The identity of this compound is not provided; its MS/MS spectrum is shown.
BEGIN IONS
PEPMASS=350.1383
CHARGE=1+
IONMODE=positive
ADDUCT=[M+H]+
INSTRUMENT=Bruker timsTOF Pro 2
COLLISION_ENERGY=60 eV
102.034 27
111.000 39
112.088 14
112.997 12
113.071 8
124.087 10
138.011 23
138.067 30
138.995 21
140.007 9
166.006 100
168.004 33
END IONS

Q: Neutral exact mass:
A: 349.1306
Q: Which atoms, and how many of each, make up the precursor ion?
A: C16H21ClN5O2+
Q: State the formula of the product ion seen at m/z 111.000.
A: C6H4Cl+
Q: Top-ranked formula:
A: C16H20ClN5O2
Q: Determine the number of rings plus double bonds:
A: 9
Q: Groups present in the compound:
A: amide; aniline nitrogen; benzene ring; pyrazole; aryl chloride
Q: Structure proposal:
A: CCNC(=O)c1ccc(Cl)cc1NCC(=O)Nc1cc(C)nn1C
